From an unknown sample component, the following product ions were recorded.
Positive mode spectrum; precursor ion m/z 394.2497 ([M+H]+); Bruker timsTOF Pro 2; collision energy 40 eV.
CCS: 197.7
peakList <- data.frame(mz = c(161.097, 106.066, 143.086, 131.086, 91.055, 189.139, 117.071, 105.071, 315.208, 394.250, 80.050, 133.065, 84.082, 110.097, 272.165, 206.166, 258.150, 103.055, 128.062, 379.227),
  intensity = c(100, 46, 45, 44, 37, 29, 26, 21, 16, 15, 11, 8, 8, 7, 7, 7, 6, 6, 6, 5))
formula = C24H31N3O2
smiles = CC(c1ccncc1)N1CCC(NC(=O)C2(c3ccccc3)CCOCC2)CC1
